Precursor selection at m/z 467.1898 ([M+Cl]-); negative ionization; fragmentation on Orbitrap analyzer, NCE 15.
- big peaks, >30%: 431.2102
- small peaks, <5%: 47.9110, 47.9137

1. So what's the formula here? C22H32N4O3S
2. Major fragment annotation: 431.2102 C22H31N4O3S-
3. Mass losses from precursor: ClH (hydrogen chloride) to 431.2102
4. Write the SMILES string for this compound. C1CCCC(N(CC)S(=O)(=O)c2ccc(C(=O)Nc3cc(C)nn3C(C)C)cc2)C1
